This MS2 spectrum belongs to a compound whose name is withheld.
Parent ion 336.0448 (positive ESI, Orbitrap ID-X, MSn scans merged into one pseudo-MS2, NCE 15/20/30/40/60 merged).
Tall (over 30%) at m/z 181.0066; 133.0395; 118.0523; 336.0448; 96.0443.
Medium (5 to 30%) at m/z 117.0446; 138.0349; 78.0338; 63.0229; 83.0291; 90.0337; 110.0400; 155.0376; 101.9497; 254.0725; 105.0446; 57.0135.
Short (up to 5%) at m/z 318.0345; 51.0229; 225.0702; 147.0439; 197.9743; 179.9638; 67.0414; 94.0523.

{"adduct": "[M+H]+", "formula": "C14H10FN3O4S", "smiles": "O=C(O)c1cc(F)ccc1NS(=O)(=O)c1c[nH]c2ncccc12"}
